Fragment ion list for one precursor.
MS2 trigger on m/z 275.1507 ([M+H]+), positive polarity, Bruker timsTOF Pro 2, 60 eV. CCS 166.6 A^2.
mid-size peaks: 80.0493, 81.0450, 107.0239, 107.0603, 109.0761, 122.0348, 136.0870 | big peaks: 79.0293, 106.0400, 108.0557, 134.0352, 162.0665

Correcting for [M+H]+, the parent compound comes out at 275.1507 - 1.0073 = 274.1434 Da.
At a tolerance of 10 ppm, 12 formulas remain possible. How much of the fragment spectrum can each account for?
C14H18N4O2 +1.6 ppm, 100%
C11H19FN4O3 -2.5 ppm, 47%
C12H23N2O3P -4.4 ppm, 31%
C9H19ClN8 +4.8 ppm, 90%
Record: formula C14H18N4O2; mass accuracy +1.6 ppm; RDBE 8; chosen by fragment support.
Main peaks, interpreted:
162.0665 C8H8N3O+, loss of C6H11NO
134.0352 C6H4N3O+, loss of C8H15NO
109.0761 C6H9N2+, loss of C8H10N2O2
108.0557 C5H6N3+, loss of C9H13NO2
107.0603 C6H7N2+, loss of C8H12N2O2
107.0239 C5H3N2O+, loss of C9H16N2O
106.0400 C5H4N3+, loss of C9H15NO2
81.0450 C4H5N2+, loss of C10H14N2O2
79.0293 C4H3N2+, loss of C10H16N2O2
Fragments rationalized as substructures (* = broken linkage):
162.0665 *C(=O)Nc1cnc(C2CC2)nc1
81.0450 *c1cnc(*)nc1
79.0293 *c1cnc(*)nc1
With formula C14H18N4O2, the structure that explains the spectrum is O=C(Nc1cnc(C2CC2)nc1)NC1CC2CCC1O2.
